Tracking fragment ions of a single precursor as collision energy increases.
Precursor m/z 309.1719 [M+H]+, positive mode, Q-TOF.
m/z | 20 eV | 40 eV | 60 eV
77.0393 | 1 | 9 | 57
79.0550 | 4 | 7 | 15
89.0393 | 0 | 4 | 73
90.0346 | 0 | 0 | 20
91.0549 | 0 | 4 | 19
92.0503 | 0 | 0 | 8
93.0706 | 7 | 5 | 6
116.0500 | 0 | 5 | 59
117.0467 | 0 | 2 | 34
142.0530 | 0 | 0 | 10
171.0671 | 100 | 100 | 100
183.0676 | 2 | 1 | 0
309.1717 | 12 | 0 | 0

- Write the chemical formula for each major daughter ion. 171.0671 C9H7N4+; 91.0549 C7H7+; 79.0550 C6H7+; 77.0393 C6H5+
- Candidate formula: C18H20N4O
- Connectivity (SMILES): C1(C(CO)C(Nc2c(C#N)nnc3ccccc23)C2CC2)CC1
- Proposed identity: 4-[(1,2-dicyclopropyl-3-hydroxypropyl)amino]cinnoline-3-carbonitrile
